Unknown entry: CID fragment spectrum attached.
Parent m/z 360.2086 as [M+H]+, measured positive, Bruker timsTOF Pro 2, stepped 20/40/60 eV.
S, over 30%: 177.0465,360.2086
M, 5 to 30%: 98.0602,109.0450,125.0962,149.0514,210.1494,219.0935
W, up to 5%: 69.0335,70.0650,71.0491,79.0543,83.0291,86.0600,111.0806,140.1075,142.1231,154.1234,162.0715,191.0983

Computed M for [M+H]+: 360.2086 - 1.0073 = 359.2013
10 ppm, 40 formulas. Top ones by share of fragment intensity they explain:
C21H30NO2P -0.3 ppm, 85%
C11H28F2N7O2P +0.9 ppm, 78%
C20H26FN3O2 +1.2 ppm, 100%
C18H31FNO3P -3.4 ppm, 65%
C15H29N5O3S +6.2 ppm, 89%
Assigning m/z 109.0450 as C7H6F+ works for C20H26FN3O2; the same peak has no subformula in C15H29N5O3S.
Looks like C20H26FN3O2 is the answer: fragments fit, +1.2 ppm, RDBE 9.
Going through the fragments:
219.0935 C12H12FN2O+, loss of C8H15NO
177.0465 C9H6FN2O+, loss of C11H21NO
149.0514 C8H6FN2+, loss of C12H21NO2
125.0962 C8H13O+, loss of C12H14FN3O
109.0450 C7H6F+, loss of C13H21N3O2; fluorobenzyl
These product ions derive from Cc1ccc(-c2noc(CCCN3CCC(C4(O)CC4)CC3)n2)cc1F, molecular formula C20H26FN3O2.
